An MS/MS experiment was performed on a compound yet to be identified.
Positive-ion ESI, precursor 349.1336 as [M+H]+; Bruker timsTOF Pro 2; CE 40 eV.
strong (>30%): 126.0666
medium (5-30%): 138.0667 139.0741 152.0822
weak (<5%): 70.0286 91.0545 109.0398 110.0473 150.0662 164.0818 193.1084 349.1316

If [M+H]+ is correct, the neutral compound is 349.1336 - 1.0073 = 348.1263 Da.
Taking C16H20N4O3S from the 88 candidates at 10 ppm (+2.0 ppm error, RDBE 9).
Subformula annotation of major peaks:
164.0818 C8H10N3O+, loss of C8H11NO2S
152.0822 C7H10N3O+, loss of C9H11NO2S
150.0662 C7H8N3O+, loss of C9H13NO2S
138.0667 C6H8N3O+, loss of C10H13NO2S
126.0666 C5H8N3O+, loss of C11H13NO2S
109.0398 C5H5N2O+, loss of C11H16N2O2S
These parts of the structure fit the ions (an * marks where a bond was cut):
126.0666 *N(*)c1nccc(OC)n1
109.0398 *c1nccc(OC)n1
The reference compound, c1ccc(S(=O)(=O)N2CCN(c3nccc(OC)n3)CC2)cc1C, has the formula C16H20N4O3S.
